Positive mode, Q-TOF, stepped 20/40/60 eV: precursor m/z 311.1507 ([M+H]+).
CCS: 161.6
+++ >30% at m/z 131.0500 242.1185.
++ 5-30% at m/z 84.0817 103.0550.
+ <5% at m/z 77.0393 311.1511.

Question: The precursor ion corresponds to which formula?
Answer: C17H19N4O2+
Question: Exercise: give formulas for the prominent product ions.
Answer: 242.1185 C15H16NO2+; 131.0500 C9H7O+; 103.0550 C8H7+; 84.0817 C5H10N+
Question: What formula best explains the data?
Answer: C17H18N4O2
Question: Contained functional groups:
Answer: amide, benzene ring, pyrrolidine, furan
Question: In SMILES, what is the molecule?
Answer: c1ccc2occ(CC(=O)N3CCCC3Cn3cncn3)c2c1
Question: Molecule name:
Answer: 2-(1-benzofuran-3-yl)-1-{2-[(1H-1,2,4-triazol-1-yl)methyl]pyrrolidin-1-yl}ethan-1-one
